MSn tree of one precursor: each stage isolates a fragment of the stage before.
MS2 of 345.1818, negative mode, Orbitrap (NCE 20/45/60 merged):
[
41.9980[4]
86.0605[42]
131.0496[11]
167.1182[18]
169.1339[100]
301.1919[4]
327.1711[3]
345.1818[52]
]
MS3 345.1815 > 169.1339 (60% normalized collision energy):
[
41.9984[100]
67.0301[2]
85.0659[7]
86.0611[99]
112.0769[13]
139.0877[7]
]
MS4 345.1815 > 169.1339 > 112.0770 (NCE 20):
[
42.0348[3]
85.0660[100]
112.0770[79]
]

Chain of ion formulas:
C19H25N2O4- -(C10H8O3)-> C9H17N2O- -(C3H7N)-> C6H10NO-
- Adduct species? [M-H]-
- What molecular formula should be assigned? C19H26N2O4
- Which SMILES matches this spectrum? CC(C)C(=O)NC1CCCN(C(=O)CCc2ccccc2C(=O)O)C1
- Name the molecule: 2-{3-[3-(2-methylpropanamido)piperidin-1-yl]-3-oxopropyl}benzoic acid
